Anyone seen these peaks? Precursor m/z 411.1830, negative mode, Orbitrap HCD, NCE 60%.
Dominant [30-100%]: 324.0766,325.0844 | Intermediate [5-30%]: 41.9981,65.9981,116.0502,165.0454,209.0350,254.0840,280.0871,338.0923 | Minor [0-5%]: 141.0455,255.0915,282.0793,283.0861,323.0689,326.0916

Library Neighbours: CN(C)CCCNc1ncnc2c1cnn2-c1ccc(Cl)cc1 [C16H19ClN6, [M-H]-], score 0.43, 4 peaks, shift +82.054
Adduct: [M-H]-
Neutral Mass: 412.1899
Formula: C25H24N4O2
Fragments: 325.0844 C20H11N3O2-, 324.0766 C20H10N3O2-, 280.0871 C19H10N3-, 254.0840 C18H10N2-, 209.0350 C12H5N2O2-, 165.0454 C11H5N2-, 116.0502 C8H6N-, 65.9981 C3NO-
Smiles: CN(C)CCCn1cc(C2=C(c3c[nH]c4ccccc34)C(=O)NC2=O)c2ccccc21
Name: bisindolylmaleimide i
